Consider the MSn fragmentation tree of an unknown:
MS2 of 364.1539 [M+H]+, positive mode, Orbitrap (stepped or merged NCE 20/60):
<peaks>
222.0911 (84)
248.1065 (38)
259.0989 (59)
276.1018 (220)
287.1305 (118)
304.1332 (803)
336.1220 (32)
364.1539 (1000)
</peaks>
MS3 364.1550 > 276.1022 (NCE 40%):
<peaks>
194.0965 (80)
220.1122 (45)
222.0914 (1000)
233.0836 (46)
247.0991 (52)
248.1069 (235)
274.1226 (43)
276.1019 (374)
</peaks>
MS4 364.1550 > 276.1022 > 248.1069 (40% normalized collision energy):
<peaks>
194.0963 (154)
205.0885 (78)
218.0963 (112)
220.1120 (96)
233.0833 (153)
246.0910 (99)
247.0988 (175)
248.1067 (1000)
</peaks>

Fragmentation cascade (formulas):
C22H22NO4+ -(C4H8O2)-> C18H14NO2+ -(CO)-> C17H14NO+
Neutral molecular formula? C22H21NO4. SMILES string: COC(=O)C(O)c1c(C)nc2ccccc2c1-c1ccc2c(c1)CCCO2. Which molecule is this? methyl 2-(4-(chroman-6-yl)-2-methylquinolin-3-yl)-2-hydroxyacetate.
